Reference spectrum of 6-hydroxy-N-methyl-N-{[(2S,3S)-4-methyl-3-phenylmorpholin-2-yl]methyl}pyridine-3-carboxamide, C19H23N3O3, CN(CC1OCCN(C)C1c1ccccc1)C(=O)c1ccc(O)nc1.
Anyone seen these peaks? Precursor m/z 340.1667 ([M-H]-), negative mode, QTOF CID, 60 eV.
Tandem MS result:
93.0221 / 100%
94.0300 / 10%
121.0167 / 27%
135.0205 / 9%
148.0408 / 6%
149.0350 / 20%
163.0508 / 69%
175.0526 / 6%
